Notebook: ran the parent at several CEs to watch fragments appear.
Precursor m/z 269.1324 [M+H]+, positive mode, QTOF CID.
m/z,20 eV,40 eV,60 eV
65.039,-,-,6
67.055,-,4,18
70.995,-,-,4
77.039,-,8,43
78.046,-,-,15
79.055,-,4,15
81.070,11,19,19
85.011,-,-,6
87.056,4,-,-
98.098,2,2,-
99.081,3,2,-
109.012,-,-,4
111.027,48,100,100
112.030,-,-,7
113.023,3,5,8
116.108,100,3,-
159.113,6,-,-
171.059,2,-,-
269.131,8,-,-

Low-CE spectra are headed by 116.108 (C6H14NO+); high-CE spectra are headed by 111.027 (C6H7S+).
- What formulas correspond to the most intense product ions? 116.108 C6H14NO+; 111.027 C6H7S+; 81.070 C6H9+; 79.055 C6H7+; 78.046 C6H6+; 77.039 C6H5+; 67.055 C5H7+
- Which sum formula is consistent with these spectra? C13H20N2O2S
- Give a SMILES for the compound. CC(NC(=O)NC1(CO)CCCC1)c1cccs1
